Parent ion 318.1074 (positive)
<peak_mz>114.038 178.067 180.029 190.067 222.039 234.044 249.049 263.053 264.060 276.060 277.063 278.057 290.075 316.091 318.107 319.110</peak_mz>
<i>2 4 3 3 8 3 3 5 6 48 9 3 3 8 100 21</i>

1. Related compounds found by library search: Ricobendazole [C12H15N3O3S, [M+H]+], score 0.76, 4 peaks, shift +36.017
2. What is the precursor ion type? [M+H]+
3. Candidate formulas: C16H16FN3OS (+1.0 ppm), C11H16F5N3S (+5.1 ppm), C9H13F2N9S (+5.8 ppm), C9H21FN3O4PS (+8.5 ppm); 53 CHNOPSFCl formulas within 10 ppm
4. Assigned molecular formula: C16H16FN3OS
5. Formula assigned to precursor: C16H17FN3OS+
6. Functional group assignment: lactam, benzene ring, pyrrolidine, thiazole, aryl fluoride
7. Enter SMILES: O=C1CCc2cc(-c3csc(N4CCCC4)n3)c(F)cc2N1
8. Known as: 7-fluoro-6-[2-(pyrrolidin-1-yl)-1,3-thiazol-4-yl]-1,2,3,4-tetrahydroquinolin-2-one
9. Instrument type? Bruker timsTOF Pro 2
10. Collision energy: 40 eV
11. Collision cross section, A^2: 174.6
